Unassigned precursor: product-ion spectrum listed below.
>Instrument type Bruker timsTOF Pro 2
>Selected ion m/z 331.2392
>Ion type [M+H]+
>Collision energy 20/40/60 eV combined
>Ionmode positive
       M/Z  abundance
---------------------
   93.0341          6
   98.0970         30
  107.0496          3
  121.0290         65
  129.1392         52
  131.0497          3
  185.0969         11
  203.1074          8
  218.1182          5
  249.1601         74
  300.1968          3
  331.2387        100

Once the [M+H]+ adduct is accounted for, M = 331.2392 - 1.0073 = 330.2319 Da.
10 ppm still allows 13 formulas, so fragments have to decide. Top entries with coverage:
C13H30N8S +1.5 ppm, 36%
C20H30N2O2 +3.6 ppm, 100%
C15H31ClN6 +6.2 ppm, 70%
C15H28F2N6 -7.4 ppm, 32%
C13H27FN8O +8.3 ppm, 35%
Highest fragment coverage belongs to C20H30N2O2, which deviates by +3.6 ppm and has RDBE 7.
Subformula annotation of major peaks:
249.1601 C14H21N2O2+, loss of C6H10
185.0969 C13H13O+, loss of C7H18N2O
129.1392 C7H17N2+, loss of C13H14O2
121.0290 C7H5O2+, loss of C13H26N2
98.0970 C6H12N+, loss of C14H19NO2
Fragment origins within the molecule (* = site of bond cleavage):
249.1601 *Oc1ccccc1C(=O)N1CCCC(CNC)C1
129.1392 *N1CCCC(CNC)C1
121.0290 *Oc1ccccc1C(*)=O
Identified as CNCC1CCCN(C(=O)c2ccccc2OC2CCCCC2)C1 (molecular formula C20H30N2O2).
